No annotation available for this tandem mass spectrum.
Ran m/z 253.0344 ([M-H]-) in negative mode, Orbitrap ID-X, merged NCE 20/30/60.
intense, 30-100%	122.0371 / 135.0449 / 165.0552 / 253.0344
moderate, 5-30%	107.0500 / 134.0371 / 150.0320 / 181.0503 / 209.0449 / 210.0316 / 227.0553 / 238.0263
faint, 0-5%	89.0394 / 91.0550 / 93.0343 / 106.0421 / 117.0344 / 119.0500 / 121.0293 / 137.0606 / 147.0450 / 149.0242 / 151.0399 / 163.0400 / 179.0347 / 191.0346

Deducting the [M-H]- adduct from the precursor gives 253.0344 + 1.0073 = 254.0417 Da.
Q: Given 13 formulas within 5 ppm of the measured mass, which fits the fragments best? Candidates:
C12H11FO3S +1.5 ppm, 84%
C10H13F3S2 +2.4 ppm, 39%
C9H12F2O4S -3.0 ppm, 88%
C11H10O7 -3.8 ppm, 93%
C7H6F4N4O2 -4.0 ppm, 26%
Fragment-based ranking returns C11H10O7; error = -3.8 ppm, RDBE = 7.
Sub-formulas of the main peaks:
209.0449 C10H9O5-, loss of carbon dioxide (CO2)
191.0346 C10H7O4-, loss of CH2O3
181.0503 C9H9O4-, loss of C2O3
165.0552 C9H9O3-, loss of C2O4
150.0320 C8H6O3-, loss of C3H3O4
135.0449 C8H7O2-, loss of C3H2O5
134.0371 C8H6O2-, loss of C3H3O5
122.0371 C7H6O2-, loss of C4H3O5
107.0500 C7H7O-, loss of C4H2O6
Anyone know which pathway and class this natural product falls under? Polyketides; Cyclic polyketides; Phthalide derivatives
Known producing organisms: Coccomyces strobi
What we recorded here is (+/-)-strobide B, with formula C11H10O7 and SMILES COc1c(C)c(O)c(C(=O)O)c2c1C(=O)OC2O.
